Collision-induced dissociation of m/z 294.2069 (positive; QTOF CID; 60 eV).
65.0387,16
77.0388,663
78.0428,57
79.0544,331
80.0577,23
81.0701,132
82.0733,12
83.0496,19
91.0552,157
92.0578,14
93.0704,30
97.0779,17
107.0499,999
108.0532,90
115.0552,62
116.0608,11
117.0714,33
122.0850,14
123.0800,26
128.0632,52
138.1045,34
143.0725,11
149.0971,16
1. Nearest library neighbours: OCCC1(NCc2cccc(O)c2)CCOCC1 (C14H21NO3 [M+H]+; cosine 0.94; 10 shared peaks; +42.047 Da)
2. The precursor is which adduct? [M+H]+
3. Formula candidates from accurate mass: C17H27NO3 (+1.8 ppm), C14H28FNO4 (-2.1 ppm), C15H29F2NS (+2.5 ppm), C12H28ClN5O (+4.7 ppm), C15H24FN5 (-6.7 ppm); 9 CHNOPSFCl formulas within 10 ppm
4. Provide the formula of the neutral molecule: C17H27NO3
5. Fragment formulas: 107.0499 C7H7O+, 79.0544 C6H7+, 77.0388 C6H5+
6. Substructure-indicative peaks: 91.0552 = benzyl/tropylium, 77.0388 = phenyl
7. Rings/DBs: 5
8. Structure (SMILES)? CC(C)Oc1cccc(CNC2(CCO)CCOCC2)c1
